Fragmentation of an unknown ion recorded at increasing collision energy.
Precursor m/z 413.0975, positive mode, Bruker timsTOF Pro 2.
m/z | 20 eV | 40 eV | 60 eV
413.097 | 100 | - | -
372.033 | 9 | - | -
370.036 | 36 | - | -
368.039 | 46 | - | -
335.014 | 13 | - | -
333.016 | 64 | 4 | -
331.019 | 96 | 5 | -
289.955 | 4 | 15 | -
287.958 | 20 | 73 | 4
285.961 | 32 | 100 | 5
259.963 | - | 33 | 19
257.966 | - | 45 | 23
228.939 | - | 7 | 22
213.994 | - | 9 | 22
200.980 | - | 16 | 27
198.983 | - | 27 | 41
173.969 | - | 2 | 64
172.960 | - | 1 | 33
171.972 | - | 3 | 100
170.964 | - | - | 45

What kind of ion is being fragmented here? [M+H]+
Which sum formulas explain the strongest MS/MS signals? 368.039 C16H16Cl2N3OS+; 331.019 C12H13Cl2N4OS+; 285.961 C10H6Cl2N3OS+; 257.966 C9H6Cl2N3S+; 228.939 C8H3Cl2N2S+; 213.994 C8H6Cl2N3+
Composition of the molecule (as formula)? C18H22Cl2N4OS
Resolved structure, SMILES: CCNC(=O)CSc1nnc(-c2ccc(Cl)cc2Cl)n1C1CCCCC1
